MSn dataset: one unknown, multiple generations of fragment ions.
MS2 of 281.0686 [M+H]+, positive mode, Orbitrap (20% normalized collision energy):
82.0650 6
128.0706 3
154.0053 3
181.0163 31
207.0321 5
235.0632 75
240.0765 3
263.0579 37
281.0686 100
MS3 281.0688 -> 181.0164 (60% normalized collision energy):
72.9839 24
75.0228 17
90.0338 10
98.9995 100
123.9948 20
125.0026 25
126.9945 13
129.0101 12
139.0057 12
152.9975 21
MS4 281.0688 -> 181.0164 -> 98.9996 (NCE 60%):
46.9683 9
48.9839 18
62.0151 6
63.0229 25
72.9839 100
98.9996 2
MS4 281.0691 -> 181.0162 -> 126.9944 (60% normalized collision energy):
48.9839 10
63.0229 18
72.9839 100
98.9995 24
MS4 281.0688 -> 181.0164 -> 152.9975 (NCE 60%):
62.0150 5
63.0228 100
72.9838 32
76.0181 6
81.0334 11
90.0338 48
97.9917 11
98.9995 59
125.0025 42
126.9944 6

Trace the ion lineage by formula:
C13H14ClN2O3+ -(C5H8O2)-> C8H6ClN2O+ -(C2H2N2)-> C6H4ClO+
C13H14ClN2O3+ -(C5H8O2)-> C8H6ClN2O+ -(CH2N)-> C7H4ClNO+
Formula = C13H13ClN2O3
Smiles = O=C(O)C1CCN(c2noc3ccc(Cl)cc23)CC1
